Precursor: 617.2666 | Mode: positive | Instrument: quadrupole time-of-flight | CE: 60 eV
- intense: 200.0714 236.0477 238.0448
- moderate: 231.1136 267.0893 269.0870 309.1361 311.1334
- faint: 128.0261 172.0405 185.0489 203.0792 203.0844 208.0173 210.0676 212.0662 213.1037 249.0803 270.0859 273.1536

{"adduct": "[2M+H]+", "formula": "C16H21ClN2O2", "smiles": "C(=O)(c1ccc(Cl)c(NC(=O)C2CCC2)c1)N(C)C(C)C"}
